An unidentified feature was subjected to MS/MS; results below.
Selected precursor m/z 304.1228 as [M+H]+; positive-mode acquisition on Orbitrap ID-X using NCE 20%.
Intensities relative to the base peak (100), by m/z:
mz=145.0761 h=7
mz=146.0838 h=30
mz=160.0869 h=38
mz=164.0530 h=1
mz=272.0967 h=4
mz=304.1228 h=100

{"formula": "C14H17N5OS", "smiles": "COCCc1nnc2sc(-c3ccc(N(C)C)cc3)nn12"}
